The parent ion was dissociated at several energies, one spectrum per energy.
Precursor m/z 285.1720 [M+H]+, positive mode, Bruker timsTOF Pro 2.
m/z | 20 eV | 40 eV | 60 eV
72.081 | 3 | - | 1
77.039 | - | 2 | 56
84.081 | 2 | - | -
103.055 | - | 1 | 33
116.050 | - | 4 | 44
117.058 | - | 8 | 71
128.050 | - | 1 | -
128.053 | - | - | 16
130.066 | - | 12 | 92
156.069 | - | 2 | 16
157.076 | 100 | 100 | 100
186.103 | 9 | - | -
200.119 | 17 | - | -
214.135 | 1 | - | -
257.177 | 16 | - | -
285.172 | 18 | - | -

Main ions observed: 257.177 C15H21N4+, 200.119 C12H14N3+, 157.076 C10H9N2+, 156.069 C10H8N2+, 77.039 C6H5+
Neutral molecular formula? C16H20N4O
Molecular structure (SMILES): CN1CCCN(Cc2ccn(-c3ccccc3)n2)CC1=O
